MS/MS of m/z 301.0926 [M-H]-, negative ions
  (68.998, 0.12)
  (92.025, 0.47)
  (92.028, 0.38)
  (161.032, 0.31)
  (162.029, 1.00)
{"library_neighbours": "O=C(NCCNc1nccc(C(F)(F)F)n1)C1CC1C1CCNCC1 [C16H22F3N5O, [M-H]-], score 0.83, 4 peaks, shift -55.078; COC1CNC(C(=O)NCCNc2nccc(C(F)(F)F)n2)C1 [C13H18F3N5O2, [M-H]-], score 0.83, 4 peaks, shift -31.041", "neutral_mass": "302.0991", "formula": "C12H13F3N4O2", "precursor_ion": "C12H12F3N4O2-", "fragments": "162.029 C5H3F3N3-, 161.032 C6H4F3N2-, 92.025 C4H2N3-", "smiles": "CC(C)N1C(=O)CC(Nc2nccc(C(F)(F)F)n2)C1=O", "instrument": "Bruker timsTOF Pro 2", "collision_energy": "40 eV", "ccs": "164.7"}
